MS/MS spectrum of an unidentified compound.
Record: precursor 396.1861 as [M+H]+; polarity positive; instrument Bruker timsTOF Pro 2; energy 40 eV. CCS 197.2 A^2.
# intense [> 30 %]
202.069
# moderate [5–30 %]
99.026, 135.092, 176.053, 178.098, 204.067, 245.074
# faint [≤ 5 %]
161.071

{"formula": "C21H25N5OS", "smiles": "Cc1nc(-c2ccccc2)sc1C(C)NC(=O)N1CCC(c2ccn[nH]2)CC1"}
